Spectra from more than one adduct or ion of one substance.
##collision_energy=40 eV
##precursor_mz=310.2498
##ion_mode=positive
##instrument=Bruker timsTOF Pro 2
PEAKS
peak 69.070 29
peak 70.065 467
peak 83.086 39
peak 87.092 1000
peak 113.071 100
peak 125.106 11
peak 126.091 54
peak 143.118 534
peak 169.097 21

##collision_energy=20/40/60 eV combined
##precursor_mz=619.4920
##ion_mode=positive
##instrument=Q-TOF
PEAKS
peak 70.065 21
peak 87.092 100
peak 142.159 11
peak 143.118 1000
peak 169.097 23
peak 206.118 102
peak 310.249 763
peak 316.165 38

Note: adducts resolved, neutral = 309.2425 from 310.2498 as [M+H]+, 309.2424 from 619.4920 as [2M+H]+.
What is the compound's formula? C17H31N3O2. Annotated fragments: from the [2M+H]+ precursor, 310.249 C17H32N3O2+; 143.118 C7H15N2O+; 87.092 C4H11N2+. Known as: 1-[(2R)-1-cyclohexylpropan-2-yl]-3-(1-propanoylpyrrolidin-3-yl)urea. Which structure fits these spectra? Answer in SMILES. CCC(=O)N1CCC(NC(=O)NC(C)CC2CCCCC2)C1.
